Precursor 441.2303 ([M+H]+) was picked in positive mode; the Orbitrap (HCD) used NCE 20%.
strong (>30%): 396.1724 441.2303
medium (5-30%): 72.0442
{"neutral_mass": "440.2212", "candidate_formulas": "C19H33ClN8S (-1.6 ppm), C17H37N4O5PS (+1.8 ppm), C14H27F3N10O3 (+2.4 ppm), C27H28N4O2 (+4.1 ppm); 58 CHNOPSFCl formulas within 5 ppm", "formula": "C27H28N4O2", "neutral_losses": "C2H7N (dimethylamine or ethylamine) to 396.1724", "smiles": "CN(C)Cc1cccc(N=C(c2ccccc2)c2c(O)[nH]c3cc(C(=O)N(C)C)ccc23)c1"}
